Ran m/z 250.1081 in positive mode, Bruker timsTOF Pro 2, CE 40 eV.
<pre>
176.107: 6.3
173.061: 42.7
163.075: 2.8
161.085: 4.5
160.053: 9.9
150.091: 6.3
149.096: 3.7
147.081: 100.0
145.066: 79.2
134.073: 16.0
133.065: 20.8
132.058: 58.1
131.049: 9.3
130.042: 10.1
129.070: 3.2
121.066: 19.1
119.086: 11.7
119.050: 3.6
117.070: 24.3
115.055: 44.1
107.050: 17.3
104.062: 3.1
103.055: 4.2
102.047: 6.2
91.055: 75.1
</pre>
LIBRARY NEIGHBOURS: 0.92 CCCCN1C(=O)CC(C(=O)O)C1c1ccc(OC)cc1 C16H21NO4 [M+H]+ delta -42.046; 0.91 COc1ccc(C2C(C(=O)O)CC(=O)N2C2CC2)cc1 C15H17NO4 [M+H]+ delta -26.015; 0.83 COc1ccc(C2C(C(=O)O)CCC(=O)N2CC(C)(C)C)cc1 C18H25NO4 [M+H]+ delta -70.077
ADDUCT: [M+H]+
CANDIDATE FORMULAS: C10H16FNO5 (-1.7 ppm), C13H15NO4 (+2.9 ppm), C13H16ClN3 (-9.8 ppm); 11 CHNOPSFCl formulas within 10 ppm
FORMULA: C13H15NO4
FRAGMENTS: 173.061 C11H9O2+, 147.081 C10H11O+, 145.066 C10H9O+, 133.065 C9H9O+, 132.058 C9H8O+, 117.070 C9H9+, 115.055 C9H7+, 91.055 C7H7+
DIAGNOSTIC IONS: 91.055 = benzyl/tropylium
SMILES: COc1ccc(C2C(C(=O)O)CC(=O)N2C)cc1
